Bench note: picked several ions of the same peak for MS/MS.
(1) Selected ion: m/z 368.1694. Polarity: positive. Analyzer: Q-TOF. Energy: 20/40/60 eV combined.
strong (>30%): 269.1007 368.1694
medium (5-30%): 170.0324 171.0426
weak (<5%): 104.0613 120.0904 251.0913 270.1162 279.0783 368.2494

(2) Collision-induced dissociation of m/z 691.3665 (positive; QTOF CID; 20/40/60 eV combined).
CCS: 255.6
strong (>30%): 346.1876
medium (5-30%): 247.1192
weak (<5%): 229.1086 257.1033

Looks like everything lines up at 345.1802 from 368.1694 as [M+Na]+, 345.1796 from 691.3665 as [2M+H]+ neutral.
{"formula": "C17H23N5O3", "fragments": "from the [M+Na]+ precursor, 269.1007 C12H14N4NaO2+; 251.0913 C12H12N4NaO+; 170.0324 C7H5N3NaO+", "smiles": "O=C(N1CCCC1)C1(O)CCCN(Cc2cc(=O)n3nccc3[nH]2)C1"}
